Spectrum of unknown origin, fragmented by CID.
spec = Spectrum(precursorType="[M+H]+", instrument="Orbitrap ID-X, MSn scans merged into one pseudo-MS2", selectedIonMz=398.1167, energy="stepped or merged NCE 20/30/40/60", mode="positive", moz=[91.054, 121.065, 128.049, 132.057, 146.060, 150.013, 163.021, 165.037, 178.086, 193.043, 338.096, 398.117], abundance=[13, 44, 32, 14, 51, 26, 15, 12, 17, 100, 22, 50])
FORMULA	C20H19N3O4S
SMILES	COC(=O)C(Cc1ccccc1)NC(=O)c1snnc1-c1ccc(OC)cc1
